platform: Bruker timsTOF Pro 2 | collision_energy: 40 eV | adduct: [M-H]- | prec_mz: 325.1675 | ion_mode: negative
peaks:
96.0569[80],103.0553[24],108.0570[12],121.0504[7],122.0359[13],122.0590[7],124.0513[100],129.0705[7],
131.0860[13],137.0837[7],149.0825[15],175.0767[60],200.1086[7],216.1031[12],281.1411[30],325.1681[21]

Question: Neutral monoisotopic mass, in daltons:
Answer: 326.1743
Question: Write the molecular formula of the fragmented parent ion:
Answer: C18H21N4O2-
Question: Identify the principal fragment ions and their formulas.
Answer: 281.1411 C16H17N4O-, 175.0767 C11H11O2-, 149.0825 C7H9N4-, 131.0860 C10H11-, 124.0513 C5H6N3O-, 122.0359 C5H4N3O-, 103.0553 C8H7-, 96.0569 C4H6N3-
Question: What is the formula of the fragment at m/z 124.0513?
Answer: C5H6N3O-
Question: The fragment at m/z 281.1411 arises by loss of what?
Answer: C2H4O
Question: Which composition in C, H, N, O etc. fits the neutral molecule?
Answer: C18H22N4O2
Question: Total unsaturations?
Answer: 10
Question: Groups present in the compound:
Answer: amide, benzene ring, morpholine
Question: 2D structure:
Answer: Cc1n[nH]c(C2CN(C(=O)c3ccccc3C3(C)CC3)CCO2)n1
Question: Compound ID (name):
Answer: 2-(3-methyl-1H-1,2,4-triazol-5-yl)-4-[2-(1-methylcyclopropyl)benzoyl]morpholine
